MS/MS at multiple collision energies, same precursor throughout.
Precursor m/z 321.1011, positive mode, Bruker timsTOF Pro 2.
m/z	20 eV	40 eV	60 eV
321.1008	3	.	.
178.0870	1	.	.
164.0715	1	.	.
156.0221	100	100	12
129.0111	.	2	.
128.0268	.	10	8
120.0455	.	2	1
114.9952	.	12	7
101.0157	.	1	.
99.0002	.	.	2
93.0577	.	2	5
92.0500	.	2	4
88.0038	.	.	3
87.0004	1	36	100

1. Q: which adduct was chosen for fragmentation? [M+H]+
2. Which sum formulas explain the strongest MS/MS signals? 156.0221 C7H7ClNO+
3. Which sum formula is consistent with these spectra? C16H17ClN2O3
4. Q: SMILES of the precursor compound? COc1ncc(CN2CC(CO)Oc3ccccc32)cc1Cl
